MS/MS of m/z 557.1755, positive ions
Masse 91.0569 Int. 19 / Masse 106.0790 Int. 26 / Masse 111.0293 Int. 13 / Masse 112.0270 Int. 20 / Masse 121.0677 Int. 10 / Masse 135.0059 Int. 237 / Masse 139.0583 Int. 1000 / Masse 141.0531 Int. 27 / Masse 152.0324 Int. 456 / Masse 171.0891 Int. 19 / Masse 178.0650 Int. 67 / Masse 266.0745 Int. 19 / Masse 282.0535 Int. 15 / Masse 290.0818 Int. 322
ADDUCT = [2M+Na]+
FORMULA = C13H17NO3S
GROUPS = carboxylic acid; amide; thiophene
SMILES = Cc1cc(C(C)NC(=O)C2CC2C(=O)O)c(C)s1
INSTRUMENT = Bruker timsTOF Pro 2
COLLISION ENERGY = 60 eV
CCS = 220.9
